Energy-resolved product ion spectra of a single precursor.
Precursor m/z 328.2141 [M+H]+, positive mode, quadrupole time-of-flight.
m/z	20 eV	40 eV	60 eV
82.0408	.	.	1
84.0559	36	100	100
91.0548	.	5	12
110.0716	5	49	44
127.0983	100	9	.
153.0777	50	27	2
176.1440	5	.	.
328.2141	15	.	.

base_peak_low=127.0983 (C5H11N4+); base_peak_high=84.0559 (C3H6N3+)
Q: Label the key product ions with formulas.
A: 153.0777 C6H9N4O+; 127.0983 C5H11N4+; 110.0716 C5H8N3+; 91.0548 C7H7+; 84.0559 C3H6N3+
Q: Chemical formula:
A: C18H25N5O
Q: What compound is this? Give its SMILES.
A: C1CC(c2ccccc2)CCC1NC(=O)NC(C)c1nncn1C
Q: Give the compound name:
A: 3-[1-(4-methyl-4H-1,2,4-triazol-3-yl)ethyl]-1-(4-phenylcyclohexyl)urea
